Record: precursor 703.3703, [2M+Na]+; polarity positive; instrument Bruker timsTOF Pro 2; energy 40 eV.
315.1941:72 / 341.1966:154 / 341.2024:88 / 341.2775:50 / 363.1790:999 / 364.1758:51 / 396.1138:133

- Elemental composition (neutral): C19H24N4O2
